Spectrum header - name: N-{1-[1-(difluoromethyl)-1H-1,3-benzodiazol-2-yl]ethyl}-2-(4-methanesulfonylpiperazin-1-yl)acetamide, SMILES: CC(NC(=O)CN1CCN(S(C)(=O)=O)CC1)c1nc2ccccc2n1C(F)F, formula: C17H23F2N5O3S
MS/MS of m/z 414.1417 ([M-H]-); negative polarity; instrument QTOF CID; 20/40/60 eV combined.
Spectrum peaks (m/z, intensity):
93.9969 3 CH4NO2S-
117.0454 6 C7H5N2-
143.0613 11 C9H7N2-
160.0876 55 C9H10N3-
170.0723 3 C10H8N3-
220.0763 5 C7H14N3O3S-
286.1682 5
364.1461 100 C16H22N5O3S-
414.1414 38 C17H22F2N5O3S-
